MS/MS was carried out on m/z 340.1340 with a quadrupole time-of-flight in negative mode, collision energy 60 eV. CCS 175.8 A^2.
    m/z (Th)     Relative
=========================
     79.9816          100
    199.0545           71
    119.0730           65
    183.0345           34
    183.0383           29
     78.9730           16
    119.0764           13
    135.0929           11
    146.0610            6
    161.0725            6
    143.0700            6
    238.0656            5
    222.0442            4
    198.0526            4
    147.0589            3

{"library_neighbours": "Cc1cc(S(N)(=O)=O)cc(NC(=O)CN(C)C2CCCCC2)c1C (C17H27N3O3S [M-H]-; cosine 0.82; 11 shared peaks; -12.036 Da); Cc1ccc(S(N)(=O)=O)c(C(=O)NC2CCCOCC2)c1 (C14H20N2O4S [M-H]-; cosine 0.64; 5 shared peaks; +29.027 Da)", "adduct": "[M-H]-", "neutral_mass": "341.1409", "candidate_formulas": "C15H23N3O4S (+1.0 ppm), C16H19N7S (-2.9 ppm), C12H27N3O4S2 (-8.9 ppm); 52 CHNOPSFCl formulas within 10 ppm", "formula": "C15H23N3O4S", "precursor_ion": "C15H22N3O4S-", "smiles": "Cc1cc(S(N)(=O)=O)cc(NC(=O)CN2CCC(O)CC2)c1C"}
